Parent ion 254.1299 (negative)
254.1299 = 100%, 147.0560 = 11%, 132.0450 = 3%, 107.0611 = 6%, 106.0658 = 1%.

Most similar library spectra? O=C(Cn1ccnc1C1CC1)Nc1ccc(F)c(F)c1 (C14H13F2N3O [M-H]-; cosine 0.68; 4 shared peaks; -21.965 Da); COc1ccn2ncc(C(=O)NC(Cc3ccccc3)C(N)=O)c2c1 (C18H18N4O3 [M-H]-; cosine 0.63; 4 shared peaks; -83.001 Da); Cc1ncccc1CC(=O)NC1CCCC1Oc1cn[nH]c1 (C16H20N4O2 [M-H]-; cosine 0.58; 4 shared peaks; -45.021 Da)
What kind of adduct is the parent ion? [M-H]-
Formula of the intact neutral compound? C15H17N3O
What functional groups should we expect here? amide; benzene ring; imidazole
Structural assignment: Cc1ccccc1NC(=O)Cn1ccnc1C1CC1
Instrument: Orbitrap ID-X
Collision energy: NCE 20
